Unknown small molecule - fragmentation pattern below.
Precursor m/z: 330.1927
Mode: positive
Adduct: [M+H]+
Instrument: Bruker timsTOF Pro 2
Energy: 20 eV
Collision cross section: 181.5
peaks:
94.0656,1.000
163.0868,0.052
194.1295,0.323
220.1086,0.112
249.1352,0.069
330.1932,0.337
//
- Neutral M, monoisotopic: 329.1852
- Which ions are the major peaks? 249.1352 C12H17N4O2+, 220.1086 C11H14N3O2+, 194.1295 C10H16N3O+, 163.0868 C9H11N2O+, 94.0656 C6H8N+
- Fragment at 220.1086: C11H14N3O2+
- What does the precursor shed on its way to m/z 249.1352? C5H7N
- Deduce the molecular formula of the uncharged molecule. C17H23N5O2
- Identify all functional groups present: amide; lactam; imidazole
- SMILES: c1cc(CNC(=O)C2CCC(=O)N(C)C2c2nccn2C)cn1C
